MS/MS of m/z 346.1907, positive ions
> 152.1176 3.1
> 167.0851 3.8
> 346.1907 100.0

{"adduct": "[M+H]+", "formula": "C22H23N3O", "groups": "amide; benzene ring; imidazole", "smiles": "C(=O)(C(c1ccccc1)c1ccccc1)N1CC(Cn2ccnc2C)C1", "name": "1-{3-[(2-methyl-1H-imidazol-1-yl)methyl]azetidin-1-yl}-2,2-diphenylethan-1-one", "instrument": "Orbitrap ID-X", "collision_energy": "NCE 20"}
